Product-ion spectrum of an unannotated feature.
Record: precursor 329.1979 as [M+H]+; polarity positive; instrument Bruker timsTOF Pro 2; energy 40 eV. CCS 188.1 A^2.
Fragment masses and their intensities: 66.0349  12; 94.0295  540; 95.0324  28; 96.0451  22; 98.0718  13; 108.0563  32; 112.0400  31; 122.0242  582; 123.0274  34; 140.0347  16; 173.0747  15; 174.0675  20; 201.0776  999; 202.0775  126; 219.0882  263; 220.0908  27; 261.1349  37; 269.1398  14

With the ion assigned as [M+H]+, the free molecule has mass 329.1979 - 1.0073 = 328.1906.
Elemental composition C18H24N4O2 (+2.1 ppm, RDBE 9), picked from 29 formulas within 10 ppm.
Fragment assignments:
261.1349 C13H17N4O2+, loss of C5H8
219.0882 C10H11N4O2+, loss of C8H14
201.0776 C10H9N4O+, loss of C8H16O
122.0242 C6H4NO2+, loss of C12H21N3
108.0563 C5H6N3+, loss of C13H19NO2
94.0295 C5H4NO+, loss of C13H21N3O
Substructure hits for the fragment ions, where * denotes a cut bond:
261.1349 *n1ncc(NC(=O)c2cccc(OC(C)C)n2)c1C
219.0882 *Oc1cccc(C(=O)Nc2cnn(*)c2C)n1
201.0776 *c1cccc(C(=O)Nc2cnn(*)c2C)n1
122.0242 *Oc1cccc(C(*)=O)n1
Spectrum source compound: Cc1c(NC(=O)c2cccc(OC(C)C)n2)cnn1C1CCCC1, C18H24N4O2.
Heads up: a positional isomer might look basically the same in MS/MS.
